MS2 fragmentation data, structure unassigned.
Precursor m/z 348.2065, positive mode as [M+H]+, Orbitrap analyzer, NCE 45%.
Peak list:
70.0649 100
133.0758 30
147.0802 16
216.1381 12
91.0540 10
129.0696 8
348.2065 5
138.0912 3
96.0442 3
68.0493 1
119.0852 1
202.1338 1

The [M+H]+ assignment implies a neutral mass of 348.2065 - 1.0073 = 347.1992 Da.
Got 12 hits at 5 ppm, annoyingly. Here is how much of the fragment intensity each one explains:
C12H23F2N9O -0.4 ppm, 95%
C22H25N3O -1.6 ppm, 100%
C15H22FN9 +2.9 ppm, 82%
C19H26FN3O2 -4.8 ppm, 100%
Coverage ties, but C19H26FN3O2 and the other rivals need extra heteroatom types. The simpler C22H25N3O is right (-1.6 ppm; RDBE 12).
The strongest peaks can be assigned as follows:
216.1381 C14H18NO+, loss of C8H8N2
147.0802 C10H11O+, loss of C12H15N3
133.0758 C8H9N2+, loss of C14H17NO
91.0540 C7H7+, loss of C15H19N3O; benzyl/tropylium
70.0649 C4H8N+, loss of C18H18N2O; pyrrolinium (proline/pyrrolidine immonium)
The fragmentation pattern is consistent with Cc1nc2ccccc2n1C1CCN(C(=O)CCCc2ccccc2)C1, formula C22H25N3O.
